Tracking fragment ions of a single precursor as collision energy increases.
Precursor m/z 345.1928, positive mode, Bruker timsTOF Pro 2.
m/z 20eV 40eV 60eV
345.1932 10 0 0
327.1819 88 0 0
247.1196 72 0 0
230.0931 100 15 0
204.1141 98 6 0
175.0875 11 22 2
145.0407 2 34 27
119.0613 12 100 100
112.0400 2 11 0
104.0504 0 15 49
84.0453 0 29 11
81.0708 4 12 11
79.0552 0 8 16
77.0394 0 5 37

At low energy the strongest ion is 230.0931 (C12H12N3O2+), but at high energy 119.0613 (C7H7N2+) outgrows it.
Give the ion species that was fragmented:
[M+H]+
Fragmentation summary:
327.1819 C18H23N4O2+, 247.1196 C12H15N4O2+, 230.0931 C12H12N3O2+, 204.1141 C11H14N3O+, 175.0875 C10H11N2O+, 145.0407 C8H5N2O+, 119.0613 C7H7N2+, 112.0400 C5H6NO2+
Predicted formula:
C18H24N4O3
Molecule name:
3-[2-(1-hydroxycyclobutyl)ethyl]-1-[2-(3-phenyl-1,2,4-oxadiazol-5-yl)propyl]urea
What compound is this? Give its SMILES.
CC(CNC(=O)NCCC1(O)CCC1)c1nc(-c2ccccc2)no1
